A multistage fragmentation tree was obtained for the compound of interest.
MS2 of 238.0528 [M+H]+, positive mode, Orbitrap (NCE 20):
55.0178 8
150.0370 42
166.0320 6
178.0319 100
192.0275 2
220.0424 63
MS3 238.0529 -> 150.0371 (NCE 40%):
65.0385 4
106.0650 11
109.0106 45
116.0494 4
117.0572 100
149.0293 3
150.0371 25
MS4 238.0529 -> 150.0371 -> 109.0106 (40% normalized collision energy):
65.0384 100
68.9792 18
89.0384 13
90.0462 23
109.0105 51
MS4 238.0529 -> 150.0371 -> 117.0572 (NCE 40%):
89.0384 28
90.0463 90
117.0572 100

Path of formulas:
C11H12NO3S+ -(C3H4O3)-> C8H8NS+ -(C2H3N)-> C6H5S+
C11H12NO3S+ -(C3H4O3)-> C8H8NS+ -(HS)-> C8H7N+
{"formula": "C11H11NO3S", "smiles": "C(CN1C(=O)CSc2ccccc21)C(=O)O"}
